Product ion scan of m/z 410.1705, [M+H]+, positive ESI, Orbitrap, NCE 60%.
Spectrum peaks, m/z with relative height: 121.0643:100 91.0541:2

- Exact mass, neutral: 409.1638
- Which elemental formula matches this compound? C22H23N3O5
- Proposed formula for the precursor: C22H24N3O5+
- What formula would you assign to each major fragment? 121.0643 C8H9O+
- What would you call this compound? METHYL 3-[(4-METHOXYPHENYL)METHYL]-2-(MORPHOLIN-4-YL)-4-OXO-3,4-DIHYDROQUINAZOLINE-7-CARBOXYLATE
- Canonical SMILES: COC(=O)c1ccc2c(=O)n(Cc3ccc(OC)cc3)c(N3CCOCC3)nc2c1
